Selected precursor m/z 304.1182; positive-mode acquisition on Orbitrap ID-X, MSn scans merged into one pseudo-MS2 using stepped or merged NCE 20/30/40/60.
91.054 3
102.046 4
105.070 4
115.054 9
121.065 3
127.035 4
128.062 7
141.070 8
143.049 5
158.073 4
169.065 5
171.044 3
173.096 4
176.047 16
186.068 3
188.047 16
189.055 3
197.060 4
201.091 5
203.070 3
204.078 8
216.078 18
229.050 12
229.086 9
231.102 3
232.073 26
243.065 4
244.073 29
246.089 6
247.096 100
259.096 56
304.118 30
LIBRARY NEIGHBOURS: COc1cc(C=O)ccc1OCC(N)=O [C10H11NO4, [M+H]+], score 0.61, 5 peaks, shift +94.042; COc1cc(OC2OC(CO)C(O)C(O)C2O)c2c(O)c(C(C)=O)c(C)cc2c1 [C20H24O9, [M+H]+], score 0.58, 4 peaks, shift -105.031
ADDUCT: [M+H]+
FORMULA: C16H17NO5
FRAGMENTS: 259.096 C15H15O4+; 247.096 C14H15O4+; 244.073 C14H12O4+; 232.073 C13H12O4+; 229.050 C13H9O4+; 216.078 C13H12O3+; 188.047 C11H8O3+; 176.047 C10H8O3+
SMILES: COc1ccc2c3c(c(=O)oc2c1OCC(N)=O)CCCC3
